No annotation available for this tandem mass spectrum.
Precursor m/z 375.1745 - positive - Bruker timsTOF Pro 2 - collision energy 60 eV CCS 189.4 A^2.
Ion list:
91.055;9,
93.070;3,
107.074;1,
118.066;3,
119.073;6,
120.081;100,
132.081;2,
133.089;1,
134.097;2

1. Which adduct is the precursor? [M+H]+
2. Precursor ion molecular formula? C20H27N2O3S+
3. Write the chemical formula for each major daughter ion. 120.081 C8H10N+, 119.073 C8H9N+, 91.055 C7H7+
4. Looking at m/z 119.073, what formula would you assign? C8H9N+
5. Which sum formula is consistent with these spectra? C20H26N2O3S
6. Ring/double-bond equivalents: 9
7. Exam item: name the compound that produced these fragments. 3-[N-(4-methylphenyl)-4-methylbenzenesulfonamido]-N-propylpropanamide
8. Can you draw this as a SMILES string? CCCNC(=O)CCN(c1ccc(C)cc1)S(=O)(=O)c1ccc(C)cc1
